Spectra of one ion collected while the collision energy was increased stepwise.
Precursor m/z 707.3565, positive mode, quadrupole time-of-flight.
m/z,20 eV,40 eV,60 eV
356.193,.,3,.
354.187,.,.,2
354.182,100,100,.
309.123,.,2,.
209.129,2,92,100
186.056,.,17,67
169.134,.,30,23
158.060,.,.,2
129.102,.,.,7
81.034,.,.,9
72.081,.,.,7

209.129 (C11H17N2O2+) becomes the base peak at high energy, while 354.182 (C20H24N3O3+) holds that role at low energy.
Adduct	[2M+H]+
Fragments	354.182 C20H24N3O3+, 209.129 C11H17N2O2+, 186.056 C11H8NO2+, 169.134 C9H17N2O+
Formula	C20H23N3O3
Smiles	CN(C)CCN(Cc1ccco1)C(=O)Cn1ccc(=O)c2ccccc21
